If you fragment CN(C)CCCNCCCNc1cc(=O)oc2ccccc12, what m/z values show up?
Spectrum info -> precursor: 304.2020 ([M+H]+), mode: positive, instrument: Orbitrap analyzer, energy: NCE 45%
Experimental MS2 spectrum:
M/Z = 86.0962, 58.0650, 84.0806, 259.1443, 98.0963, 202.0863, 70.0649, 147.0439, 188.0706, 72.0806, 96.0806, 231.1129
Rel. Int. = 100, 45, 20, 16, 13, 12, 10, 6, 6, 4, 3, 3
ion = C5H12N+, C3H8N+, C5H10N+, C15H19N2O2+, C6H12N+, C12H12NO2+, C4H8N+, C9H7O2+, C11H10NO2+, C4H10N+, C6H10N+, C13H15N2O2+
